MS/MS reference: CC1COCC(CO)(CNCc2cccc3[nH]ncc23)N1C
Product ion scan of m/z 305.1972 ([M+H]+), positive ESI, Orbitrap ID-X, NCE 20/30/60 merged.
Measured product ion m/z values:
S (>30%)	158.1175 [C8H16NO2+]
M (5-30%)	70.0648 [C4H8N+], 72.0805 [C4H10N+], 86.0961 [C5H12N+], 102.0911 [C5H12NO+], 128.1068 [C7H14NO+], 131.0601 [C8H7N2+], 305.1977 [C16H25N4O2+]
